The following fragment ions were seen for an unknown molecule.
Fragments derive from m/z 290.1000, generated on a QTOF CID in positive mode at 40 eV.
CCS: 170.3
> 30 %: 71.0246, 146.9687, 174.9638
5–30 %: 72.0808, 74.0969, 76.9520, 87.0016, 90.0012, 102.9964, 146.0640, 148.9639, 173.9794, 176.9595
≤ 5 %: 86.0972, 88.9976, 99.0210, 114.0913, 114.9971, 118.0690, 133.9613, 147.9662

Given [M+H]+, one obtains M = 290.1000 - 1.0073 = 289.0927 Da.
There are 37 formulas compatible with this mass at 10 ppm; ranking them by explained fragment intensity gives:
C11H19N3O2S2 +3.0 ppm, 88%
C10H21ClFNO3S +4.3 ppm, 65%
C8H17F2N3O4S +6.7 ppm, 36%
C10H19Cl2F2N3 +1.1 ppm, 34%
Alternative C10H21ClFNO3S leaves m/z 87.0016 unexplained; C11H19N3O2S2 annotates it as C2H3N2S+.
Highest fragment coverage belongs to C11H19N3O2S2, which deviates by +3.0 ppm and has RDBE 4.
Interpreting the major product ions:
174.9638 C4H3N2O2S2+, loss of C7H17N
173.9794 C4H4N3OS2+, loss of C7H16O
146.9687 C3H3N2OS2+, loss of C8H17NO
146.0640 C6H12NOS+, loss of C5H8N2OS
72.0808 C4H10N+, loss of C7H10N2O2S2
The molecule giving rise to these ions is CC(C)CNC(=O)CSc1nnc(OC(C)C)s1 (C11H19N3O2S2).
